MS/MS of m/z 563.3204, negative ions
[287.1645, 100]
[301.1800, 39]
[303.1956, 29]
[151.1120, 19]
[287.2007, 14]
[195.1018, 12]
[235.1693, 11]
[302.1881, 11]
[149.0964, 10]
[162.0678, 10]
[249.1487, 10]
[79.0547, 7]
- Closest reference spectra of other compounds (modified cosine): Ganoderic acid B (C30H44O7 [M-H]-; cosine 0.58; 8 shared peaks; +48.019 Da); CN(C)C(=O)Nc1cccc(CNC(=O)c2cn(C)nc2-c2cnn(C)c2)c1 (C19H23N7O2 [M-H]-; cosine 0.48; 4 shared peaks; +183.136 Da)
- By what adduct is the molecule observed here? [M+HCOO]-
- Mass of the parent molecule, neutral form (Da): 518.3244
- Formulas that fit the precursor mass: C21H45F3N6O3S (-0.8 ppm), C29H41F3N4O (-2.0 ppm), C18H46N8O7S (+2.3 ppm), C30H46O7 (-4.2 ppm); 66 CHNOPSFCl formulas within 5 ppm
- Molecular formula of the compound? C30H46O7
- Fragment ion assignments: 303.1956 C19H27O3-; 301.1800 C19H25O3-; 287.2007 C19H27O2-; 287.1645 C18H23O3-; 151.1120 C10H15O-
- Functional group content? carboxylic acid; ketone; alcohol; steroid-type tetracycle
- Any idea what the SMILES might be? CC(CC(=O)CC(C)C1CC(O)C2(C)C3=C(C(=O)CC12C)C1(C)CCC(O)C(C)(C)C1CC3O)C(=O)O
- What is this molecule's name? Ganoderic Acid C2
- Literature-reported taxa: Ganoderma lucidum
- Which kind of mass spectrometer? Orbitrap ID-X
- Collision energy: 60% (normalized)
